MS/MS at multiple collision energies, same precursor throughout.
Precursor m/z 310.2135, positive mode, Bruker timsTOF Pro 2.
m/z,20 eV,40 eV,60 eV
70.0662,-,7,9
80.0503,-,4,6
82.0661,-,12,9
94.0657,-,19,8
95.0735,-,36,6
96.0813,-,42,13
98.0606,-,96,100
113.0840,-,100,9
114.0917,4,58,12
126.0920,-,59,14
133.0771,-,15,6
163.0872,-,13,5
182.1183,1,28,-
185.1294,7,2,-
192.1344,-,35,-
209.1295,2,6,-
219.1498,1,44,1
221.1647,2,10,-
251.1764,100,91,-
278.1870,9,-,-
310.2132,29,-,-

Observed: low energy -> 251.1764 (C14H23N2O2+) base peak; high energy -> 98.0606 (C5H8NO+) base peak.
Q: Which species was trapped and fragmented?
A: [M+H]+
Q: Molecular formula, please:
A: C16H27N3O3
Q: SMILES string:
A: CNC(=O)C1(COC)CCCN1Cc1cc(C(C)(C)C)on1
Q: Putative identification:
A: 1-[(5-tert-butyl-1,2-oxazol-3-yl)methyl]-2-(methoxymethyl)-N-methylpyrrolidine-2-carboxamide
